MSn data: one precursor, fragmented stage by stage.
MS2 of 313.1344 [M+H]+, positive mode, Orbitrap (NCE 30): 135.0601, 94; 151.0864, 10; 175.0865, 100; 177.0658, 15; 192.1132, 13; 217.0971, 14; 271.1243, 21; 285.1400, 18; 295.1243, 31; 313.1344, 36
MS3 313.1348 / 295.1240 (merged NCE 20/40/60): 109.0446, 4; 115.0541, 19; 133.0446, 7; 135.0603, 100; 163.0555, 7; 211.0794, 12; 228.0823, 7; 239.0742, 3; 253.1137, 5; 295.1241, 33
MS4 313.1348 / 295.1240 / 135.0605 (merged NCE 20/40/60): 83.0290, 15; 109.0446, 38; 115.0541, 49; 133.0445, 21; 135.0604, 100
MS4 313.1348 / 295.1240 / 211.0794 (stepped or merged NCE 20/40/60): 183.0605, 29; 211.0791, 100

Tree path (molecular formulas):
C18H18FN2O2+, minus H2O gives C18H16FN2O+, minus C9H8N2O gives C9H8F+
C18H18FN2O2+, minus H2O gives C18H16FN2O+, minus C4H6NO gives C14H10FN+
- Write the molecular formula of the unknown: C18H17FN2O2
- Give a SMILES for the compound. CC(=O)Nc1cccc(NC(=O)C2(c3ccc(F)cc3)CC2)c1
